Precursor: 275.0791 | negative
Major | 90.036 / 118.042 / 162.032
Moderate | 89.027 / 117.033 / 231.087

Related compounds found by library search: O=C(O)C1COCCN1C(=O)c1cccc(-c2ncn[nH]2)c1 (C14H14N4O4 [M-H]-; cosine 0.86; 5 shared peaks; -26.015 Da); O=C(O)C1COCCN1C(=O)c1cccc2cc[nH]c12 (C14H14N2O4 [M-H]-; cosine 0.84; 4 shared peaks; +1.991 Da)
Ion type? [M-H]-
Candidate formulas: C12H12N4O4 (+1.9 ppm), C8H17FO9 (+2.6 ppm), C10H17FN4S2 (-5.4 ppm); 33 CHNOPSFCl formulas within 10 ppm
So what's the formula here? C12H12N4O4
Give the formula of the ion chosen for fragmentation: C12H11N4O4-
Top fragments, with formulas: 231.087 C11H11N4O2-, 118.042 C6H4N3-
Determine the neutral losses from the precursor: CO2 (carbon dioxide) to 231.087
What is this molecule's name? 4-(1H-1,2,3-benzotriazole-5-carbonyl)morpholine-3-carboxylic acid
Proposed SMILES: O=C(O)C1COCCN1C(=O)c1ccc2[nH]nnc2c1
Which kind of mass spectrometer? Bruker timsTOF Pro 2
Collision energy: 40 eV
CCS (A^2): 161.5
